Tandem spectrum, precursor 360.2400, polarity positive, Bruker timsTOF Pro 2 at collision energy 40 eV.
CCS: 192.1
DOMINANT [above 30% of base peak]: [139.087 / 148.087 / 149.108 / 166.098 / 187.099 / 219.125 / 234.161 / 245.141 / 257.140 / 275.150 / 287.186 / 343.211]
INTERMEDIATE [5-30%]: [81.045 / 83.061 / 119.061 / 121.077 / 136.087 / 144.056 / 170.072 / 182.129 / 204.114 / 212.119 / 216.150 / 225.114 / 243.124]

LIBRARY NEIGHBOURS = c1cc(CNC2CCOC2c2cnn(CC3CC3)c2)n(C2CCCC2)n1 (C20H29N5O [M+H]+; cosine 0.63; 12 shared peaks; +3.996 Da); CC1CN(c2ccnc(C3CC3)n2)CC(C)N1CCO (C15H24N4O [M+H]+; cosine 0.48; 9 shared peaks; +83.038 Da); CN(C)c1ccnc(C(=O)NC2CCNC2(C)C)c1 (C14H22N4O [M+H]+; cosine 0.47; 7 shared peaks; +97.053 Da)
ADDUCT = [M+H]+
NEUTRAL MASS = 359.2321
FORMULA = C19H29N5O2
GROUPS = methoxy; secondary amine; pyrazole
SMILES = COCCn1cc(C2OCCC2NCc2ccnn2C2CCCC2)cn1
